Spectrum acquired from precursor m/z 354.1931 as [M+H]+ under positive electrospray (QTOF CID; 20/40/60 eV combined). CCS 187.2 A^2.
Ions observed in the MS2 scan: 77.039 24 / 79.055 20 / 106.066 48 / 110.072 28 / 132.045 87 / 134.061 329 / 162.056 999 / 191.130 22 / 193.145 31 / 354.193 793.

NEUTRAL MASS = 353.1852
PRECURSOR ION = C19H24N5O2+
FRAGMENTS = 193.145 C10H17N4+; 162.056 C9H8NO2+; 134.061 C8H8NO+; 132.045 C8H6NO+; 106.066 C7H8N+
FORMULA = C19H23N5O2
GROUPS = lactam, tertiary amine, benzene ring, piperidine
SMILES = O=C1COc2ccc(CN3CCC(c4nnc5n4CCC5)CC3)cc2N1
NAME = 6-[(4-{5H,6H,7H-pyrrolo[2,1-c][1,2,4]triazol-3-yl}piperidin-1-yl)methyl]-3,4-dihydro-2H-1,4-benzoxazin-3-one
